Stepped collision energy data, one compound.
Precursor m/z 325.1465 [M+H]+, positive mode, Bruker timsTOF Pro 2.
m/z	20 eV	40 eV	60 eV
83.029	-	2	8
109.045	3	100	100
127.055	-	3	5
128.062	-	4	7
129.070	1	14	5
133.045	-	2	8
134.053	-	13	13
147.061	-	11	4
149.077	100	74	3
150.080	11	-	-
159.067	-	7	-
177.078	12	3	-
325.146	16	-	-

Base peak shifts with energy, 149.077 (C10H10F+) first, then 109.045 (C7H6F+) at the top of the ramp.
fragments: 177.078 C8H9N4O+, 149.077 C10H10F+, 147.061 C10H8F+, 134.053 C9H7F+, 109.045 C7H6F+
formula: C18H17FN4O
smiles: CN(C(=O)c1nccn2ccnc12)C(c1ccc(F)cc1)C1CC1
